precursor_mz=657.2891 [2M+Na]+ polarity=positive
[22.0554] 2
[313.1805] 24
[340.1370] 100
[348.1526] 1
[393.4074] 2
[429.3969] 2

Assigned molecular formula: C15H19N5O3
Instrument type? Bruker timsTOF Pro 2
CE: 20 eV
Collision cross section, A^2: 249.8
